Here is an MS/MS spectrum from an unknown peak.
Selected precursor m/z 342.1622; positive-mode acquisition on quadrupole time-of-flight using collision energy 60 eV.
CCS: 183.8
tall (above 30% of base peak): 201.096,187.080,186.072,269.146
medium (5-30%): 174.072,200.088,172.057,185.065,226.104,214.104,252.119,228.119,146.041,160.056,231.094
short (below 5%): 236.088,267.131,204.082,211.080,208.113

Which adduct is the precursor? [M+H]+. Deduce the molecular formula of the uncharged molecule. C19H20FN3O2. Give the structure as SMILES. NC(=O)C1(NC(=O)c2cc(C3CC3)nc3ccc(F)cc23)CCCC1.
